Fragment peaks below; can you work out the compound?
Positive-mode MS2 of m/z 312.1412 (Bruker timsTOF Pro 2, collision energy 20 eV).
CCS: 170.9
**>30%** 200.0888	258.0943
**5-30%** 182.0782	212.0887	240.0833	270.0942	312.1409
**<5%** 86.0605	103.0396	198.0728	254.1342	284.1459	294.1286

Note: [M+H]+ assumed; M = 312.1412 - 1.0073 = 311.1339 Da.
Taking C16H19F2NO3 from the 30 candidates at 10 ppm (+2.0 ppm error, RDBE 7).
Fragments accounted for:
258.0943 C12H14F2NO3+, loss of C4H6
240.0833 C12H12F2NO2+, loss of C4H8O
212.0887 C11H12F2NO+, loss of C5H8O2
200.0888 C10H12F2NO+, loss of C6H8O2
182.0782 C10H10F2N+, loss of C6H10O3
Spectrum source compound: O=C(COCC1CC1)N1CCOC(c2ccc(F)cc2F)C1, C16H19F2NO3.
